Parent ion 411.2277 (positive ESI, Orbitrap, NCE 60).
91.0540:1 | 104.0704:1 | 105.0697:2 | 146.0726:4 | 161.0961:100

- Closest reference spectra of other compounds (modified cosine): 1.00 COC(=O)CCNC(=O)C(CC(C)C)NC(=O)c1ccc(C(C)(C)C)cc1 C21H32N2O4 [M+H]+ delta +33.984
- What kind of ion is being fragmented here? [M+H]+
- What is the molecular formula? C24H30N2O4
- Annotated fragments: 161.0961 C11H13O+; 146.0726 C10H10O+
- Proposed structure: COC(=O)CCNC(=O)C(Cc1ccccc1)NC(=O)c1ccc(C(C)(C)C)cc1
